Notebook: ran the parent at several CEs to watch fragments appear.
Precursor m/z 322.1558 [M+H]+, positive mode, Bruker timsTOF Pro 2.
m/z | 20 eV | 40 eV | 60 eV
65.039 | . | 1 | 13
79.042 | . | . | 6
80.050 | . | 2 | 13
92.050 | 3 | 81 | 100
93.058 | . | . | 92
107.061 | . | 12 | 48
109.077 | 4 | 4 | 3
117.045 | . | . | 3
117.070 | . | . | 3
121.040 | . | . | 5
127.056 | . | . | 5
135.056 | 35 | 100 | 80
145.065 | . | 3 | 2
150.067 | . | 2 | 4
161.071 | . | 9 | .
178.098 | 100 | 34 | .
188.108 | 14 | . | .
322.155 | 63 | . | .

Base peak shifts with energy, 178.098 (C9H12N3O+) first, then 92.050 (C6H6N+) at the top of the ramp.
fragments: 188.108 C12H14NO+, 178.098 C9H12N3O+, 135.056 C7H7N2O+, 107.061 C6H7N2+, 93.058 C6H7N+, 92.050 C6H6N+, 80.050 C5H6N+
formula: C19H19N3O2
smiles: O=C(NCCOc1ccc2ccccc2c1)NCc1cccnc1
name: 3-[2-(naphthalen-2-yloxy)ethyl]-1-[(pyridin-3-yl)methyl]urea
